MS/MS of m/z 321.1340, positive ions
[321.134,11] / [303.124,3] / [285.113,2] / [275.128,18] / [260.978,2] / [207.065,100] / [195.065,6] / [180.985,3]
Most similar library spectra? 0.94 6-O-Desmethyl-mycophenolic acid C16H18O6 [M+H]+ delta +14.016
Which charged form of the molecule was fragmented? [M+H]+
Mass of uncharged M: 320.1260
Suggest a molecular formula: C17H20O6
Precursor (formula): C17H21O6+
Annotated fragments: 303.124 C17H19O5+, 275.128 C16H19O4+, 207.065 C11H11O4+, 195.065 C10H11O4+
Can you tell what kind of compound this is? Isobenzofuranones
NPClassifier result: Polyketides / Cyclic polyketides / Phthalide derivatives
List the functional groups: carboxylic acid, lactone, phenol, methoxy, benzene ring
Assigned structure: COc1c(C)c2c(c(O)c1CC=C(C)CCC(=O)O)C(=O)OC2
What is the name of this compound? mycophenolic acid
Taxa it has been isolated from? Penicillium griseofulvum, Penicillium brevicompactum, Penicillium roqueforti and others
Instrument: Orbitrap ID-X
Collision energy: NCE 20%
